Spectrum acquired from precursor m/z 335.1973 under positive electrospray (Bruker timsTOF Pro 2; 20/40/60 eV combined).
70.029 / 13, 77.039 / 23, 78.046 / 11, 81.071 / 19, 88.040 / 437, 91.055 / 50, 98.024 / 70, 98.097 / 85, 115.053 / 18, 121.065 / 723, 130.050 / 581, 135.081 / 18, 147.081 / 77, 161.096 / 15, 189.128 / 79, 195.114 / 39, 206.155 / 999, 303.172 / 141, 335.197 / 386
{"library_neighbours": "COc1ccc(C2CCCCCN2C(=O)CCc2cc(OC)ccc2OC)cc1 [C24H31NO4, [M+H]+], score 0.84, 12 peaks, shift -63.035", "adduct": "[M+H]+", "formula": "C18H26N2O4", "smiles": "COC(=O)NCCC(=O)N1CCCCCC1c1ccc(OC)cc1"}
